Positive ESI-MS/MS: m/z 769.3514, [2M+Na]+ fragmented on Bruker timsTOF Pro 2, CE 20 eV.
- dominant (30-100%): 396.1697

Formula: C20H24FN3O3
Fragments: 396.1697 C20H24FN3NaO3+
